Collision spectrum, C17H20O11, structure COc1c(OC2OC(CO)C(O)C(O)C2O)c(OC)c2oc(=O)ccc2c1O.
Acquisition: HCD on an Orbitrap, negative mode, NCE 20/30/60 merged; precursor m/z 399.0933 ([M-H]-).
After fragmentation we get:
major (> 30 %): [205.985; 221.009; 236.032]
moderate (5–30 %): [177.991; 399.091]
minor (≤ 5 %): [223.061; 235.060; 237.040]
